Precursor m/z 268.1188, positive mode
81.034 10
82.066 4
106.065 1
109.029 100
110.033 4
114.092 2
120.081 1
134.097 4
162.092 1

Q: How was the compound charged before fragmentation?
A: [M+H]+
Q: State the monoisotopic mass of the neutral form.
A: 267.1107
Q: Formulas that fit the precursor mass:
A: C14H21NS2 (-0.1 ppm), C13H17NO5 (+3.2 ppm), C11H22FNOS2 (-4.3 ppm), C8H18ClN5O3 (+6.4 ppm), C12H18N3O2P (-8.0 ppm); 15 CHNOPSFCl formulas within 10 ppm
Q: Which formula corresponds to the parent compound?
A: C13H17NO5
Q: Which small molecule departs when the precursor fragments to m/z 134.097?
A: C4H6O5
Q: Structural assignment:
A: COCC1(C(=O)O)CCCN1C(=O)c1occc1C
Q: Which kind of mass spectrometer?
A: Bruker timsTOF Pro 2
Q: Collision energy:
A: 60 eV
Q: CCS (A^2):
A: 155.5
